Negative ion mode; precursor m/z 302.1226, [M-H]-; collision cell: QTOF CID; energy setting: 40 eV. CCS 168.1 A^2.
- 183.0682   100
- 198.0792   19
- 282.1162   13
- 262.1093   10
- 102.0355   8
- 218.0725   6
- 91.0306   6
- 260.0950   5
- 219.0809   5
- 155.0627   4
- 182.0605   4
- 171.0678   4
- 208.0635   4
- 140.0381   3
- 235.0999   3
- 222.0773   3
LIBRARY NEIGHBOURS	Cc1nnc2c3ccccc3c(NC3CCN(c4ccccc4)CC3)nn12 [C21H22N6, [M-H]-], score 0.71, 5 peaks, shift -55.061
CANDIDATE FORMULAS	C15H15F2N5 (+1.1 ppm), C13H21NO7 (-6.4 ppm), C14H23Cl2N3 (+9.8 ppm); 32 CHNOPSFCl formulas within 10 ppm
FORMULA	C15H15F2N5
FRAGMENTS	282.1162 C15H13FN5-; 262.1093 C15H12N5-; 198.0792 C10H8N5-; 183.0682 C10H7N4-; 182.0605 C10H6N4-
NAME	N-(3,3-difluorocyclopentyl)-3-methyl-[1,2,4]triazolo[3,4-a]phthalazin-6-amine
SMILES	Cc1nnc2c3ccccc3c(NC3CCC(F)(F)C3)nn12
